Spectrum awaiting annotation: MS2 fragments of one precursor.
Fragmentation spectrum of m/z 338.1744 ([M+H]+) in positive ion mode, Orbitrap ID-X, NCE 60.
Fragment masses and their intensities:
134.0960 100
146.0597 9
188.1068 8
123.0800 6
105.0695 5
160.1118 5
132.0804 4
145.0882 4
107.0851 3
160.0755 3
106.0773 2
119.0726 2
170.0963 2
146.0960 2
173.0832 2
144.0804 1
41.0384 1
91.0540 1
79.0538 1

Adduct [M+H]+ -> M = 338.1744 - 1.0073 = 337.1671 Da
21 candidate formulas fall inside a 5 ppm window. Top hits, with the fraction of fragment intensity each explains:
C16H24ClN5O +0.6 ppm, 100%
C15H24N5O2P +1.1 ppm, 100%
C21H23NO3 -2.0 ppm, 100%
C14H20FN7O2 +2.6 ppm, 100%
Rather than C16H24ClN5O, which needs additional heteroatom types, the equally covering C21H23NO3 is selected (-2.0 ppm, RDBE 11).
Main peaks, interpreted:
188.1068 C12H14NO+, loss of C9H10O2
160.1118 C11H14N+, loss of C10H10O3
146.0597 C9H8NO+, loss of C12H16O2
145.0882 C10H11N+, loss of C11H13O3
134.0960 C9H12N+, loss of C12H12O3
132.0804 C9H10N+, loss of C12H14O3
123.0800 C8H11O+, loss of C13H13NO2
105.0695 C8H9+, loss of C13H15NO3
Answer: 3,4-dimethylphenyl 1-(3,4-dimethylphenyl)-5-oxo-3-pyrrolidinecarboxylate; C21H23NO3; Cc1ccc(OC(=O)C2CC(=O)N(c3ccc(C)c(C)c3)C2)cc1C
Stereoisomers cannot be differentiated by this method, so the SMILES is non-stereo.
